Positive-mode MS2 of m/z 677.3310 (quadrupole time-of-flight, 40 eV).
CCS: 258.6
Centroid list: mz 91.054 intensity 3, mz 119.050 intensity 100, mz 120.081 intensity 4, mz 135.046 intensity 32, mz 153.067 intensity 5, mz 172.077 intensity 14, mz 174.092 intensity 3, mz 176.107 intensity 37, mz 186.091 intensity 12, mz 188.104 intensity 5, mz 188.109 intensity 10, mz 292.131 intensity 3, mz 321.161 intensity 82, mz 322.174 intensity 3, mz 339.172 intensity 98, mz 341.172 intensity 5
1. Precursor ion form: [2M+H]+
2. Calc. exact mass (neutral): 338.1630
3. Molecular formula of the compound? C20H22N2O3
4. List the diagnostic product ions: 91.054 = benzyl/tropylium
5. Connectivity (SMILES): CN1C(=O)CC(CNC(=O)c2cccc(CO)c2)C1c1ccccc1
